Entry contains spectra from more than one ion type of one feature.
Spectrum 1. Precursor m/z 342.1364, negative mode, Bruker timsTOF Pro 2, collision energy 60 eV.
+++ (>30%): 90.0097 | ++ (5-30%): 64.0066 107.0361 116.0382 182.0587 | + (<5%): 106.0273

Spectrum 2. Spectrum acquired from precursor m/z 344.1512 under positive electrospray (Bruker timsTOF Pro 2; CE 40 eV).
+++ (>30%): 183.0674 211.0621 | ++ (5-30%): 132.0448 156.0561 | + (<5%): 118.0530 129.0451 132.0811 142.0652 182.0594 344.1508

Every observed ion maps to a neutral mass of 343.1437 from 342.1364 as [M-H]-, 343.1439 from 344.1512 as [M+H]+.
Formula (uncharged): C20H17N5O. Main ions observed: from the [M-H]- precursor, 107.0361 C4H3N4-; 90.0097 C4N3-; 64.0066 C3N2-. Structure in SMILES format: N#Cc1cnn(-c2cccc(C(=O)N3CCCc4ccccc43)c2)c1N.
